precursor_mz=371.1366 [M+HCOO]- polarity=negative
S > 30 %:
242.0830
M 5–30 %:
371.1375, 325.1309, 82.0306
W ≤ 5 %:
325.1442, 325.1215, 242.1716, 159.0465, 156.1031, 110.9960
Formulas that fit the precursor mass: C17H18N4O3 (+1.6 ppm), C11H20F2N4O5 (-5.5 ppm), C12H24FN2O5P (-7.0 ppm), C12H16F2N8O (-9.6 ppm); 46 CHNOPSFCl formulas within 10 ppm
What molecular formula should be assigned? C17H18N4O3
Which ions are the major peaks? 325.1309 C17H17N4O3-; 242.0830 C14H12NO3-; 159.0465 C10H7O2-; 82.0306 C4H4NO-
Structure, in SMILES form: Cc1c(C(=O)N2CCC(O)(Cn3ccnn3)C2)oc2ccccc12
Instrument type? Bruker timsTOF Pro 2
Collision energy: 20/40/60 eV combined
Collision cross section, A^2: 187.5
